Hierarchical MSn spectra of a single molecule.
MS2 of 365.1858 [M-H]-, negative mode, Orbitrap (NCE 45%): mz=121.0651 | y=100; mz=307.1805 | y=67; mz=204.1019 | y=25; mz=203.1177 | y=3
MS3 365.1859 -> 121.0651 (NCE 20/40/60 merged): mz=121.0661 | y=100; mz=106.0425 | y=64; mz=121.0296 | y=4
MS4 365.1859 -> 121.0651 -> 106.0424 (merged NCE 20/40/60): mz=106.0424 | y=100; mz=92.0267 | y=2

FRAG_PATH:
C22H25N2O3- -(C14H16N2O2)-> C8H9O- -(CH3)-> C7H6O-
Question: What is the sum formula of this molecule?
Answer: C22H26N2O3
Question: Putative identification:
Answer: 2-(3-ethylphenoxy)-N-[3-(1-piperidinylcarbonyl)phenyl]acetamide
Question: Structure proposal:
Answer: CCc1cccc(OCC(=O)Nc2cccc(C(=O)N3CCCCC3)c2)c1
